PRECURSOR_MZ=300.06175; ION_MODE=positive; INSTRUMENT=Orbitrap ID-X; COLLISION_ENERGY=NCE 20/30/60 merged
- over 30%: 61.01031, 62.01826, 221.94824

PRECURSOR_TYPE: [M+H-H2O]+
Neutral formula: C15H15N3OS2
Structure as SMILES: CSc1ccc(C(O)CNc2ncnc3ccsc23)cc1
